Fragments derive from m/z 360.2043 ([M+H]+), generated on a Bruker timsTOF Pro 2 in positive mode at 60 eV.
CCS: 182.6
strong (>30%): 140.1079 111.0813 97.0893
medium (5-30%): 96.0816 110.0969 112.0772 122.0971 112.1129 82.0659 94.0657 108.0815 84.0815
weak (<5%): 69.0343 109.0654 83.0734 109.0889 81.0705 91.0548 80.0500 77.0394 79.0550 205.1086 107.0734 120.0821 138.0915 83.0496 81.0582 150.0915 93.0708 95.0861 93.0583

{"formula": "C18H25N5O3", "smiles": "Cc1nc(C#N)c(N2CCN(C(=O)CN3CCCC4OCCC43)CC2)o1"}
